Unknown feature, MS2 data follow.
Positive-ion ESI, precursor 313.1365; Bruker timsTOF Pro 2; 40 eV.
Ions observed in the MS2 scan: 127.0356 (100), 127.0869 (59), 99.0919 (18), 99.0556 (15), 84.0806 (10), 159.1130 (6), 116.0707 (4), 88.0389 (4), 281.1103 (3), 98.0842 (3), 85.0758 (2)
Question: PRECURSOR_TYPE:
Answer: [M+H]+
Question: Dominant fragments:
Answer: 127.0869 C6H11N2O+, 127.0356 C7H5F2+, 99.0919 C5H11N2+
Question: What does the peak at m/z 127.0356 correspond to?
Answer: C7H5F2+
Question: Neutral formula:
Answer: C15H18F2N2O3
Question: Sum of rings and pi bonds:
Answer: 7
Question: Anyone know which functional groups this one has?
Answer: amide; methoxy; carbamate; benzene ring; aryl fluoride
Question: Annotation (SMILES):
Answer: c1cc(F)c(CC(=O)N2CCCN(C(=O)OC)CC2)cc1F
